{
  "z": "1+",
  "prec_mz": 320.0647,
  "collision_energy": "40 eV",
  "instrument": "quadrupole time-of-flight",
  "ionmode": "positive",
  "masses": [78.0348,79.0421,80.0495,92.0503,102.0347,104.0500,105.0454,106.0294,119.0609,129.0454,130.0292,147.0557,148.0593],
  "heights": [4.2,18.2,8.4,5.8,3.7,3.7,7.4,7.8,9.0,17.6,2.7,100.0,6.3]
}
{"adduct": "[M+H]+", "formula": "C15H8F3N3O2", "groups": "amide; benzene ring; pyridine; aryl fluoride", "smiles": "O=C(Nc1ccc(F)c(F)c1F)c1cc(-c2cccnc2)on1"}
